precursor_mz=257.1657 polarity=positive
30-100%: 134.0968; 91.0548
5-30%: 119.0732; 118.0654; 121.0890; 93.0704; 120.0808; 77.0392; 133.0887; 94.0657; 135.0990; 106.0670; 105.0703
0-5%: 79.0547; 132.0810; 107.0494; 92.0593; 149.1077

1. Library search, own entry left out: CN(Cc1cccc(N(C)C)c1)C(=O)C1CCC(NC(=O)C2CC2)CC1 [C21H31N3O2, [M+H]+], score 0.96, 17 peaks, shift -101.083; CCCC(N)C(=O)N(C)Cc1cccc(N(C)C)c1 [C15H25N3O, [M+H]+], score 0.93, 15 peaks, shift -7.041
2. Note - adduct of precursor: [M+H]+
3. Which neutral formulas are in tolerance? C13H21FN2O2 (-1.1 ppm), C14H25O2P (-3.1 ppm), C16H20N2O (+3.4 ppm), C6H18F2N8O (+4.9 ppm), C10H22F2N2O3 (-5.6 ppm); 11 CHNOPSFCl formulas within 10 ppm
4. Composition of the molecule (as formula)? C16H20N2O
5. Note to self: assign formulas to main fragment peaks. 134.0968 C9H12N+, 121.0890 C8H11N+, 119.0732 C8H9N+, 118.0654 C8H8N+, 91.0548 C7H7+
6. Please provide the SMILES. CN(C)c1cccc(CNCc2cccc(O)c2)c1
7. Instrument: Bruker timsTOF Pro 2
8. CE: 40 eV
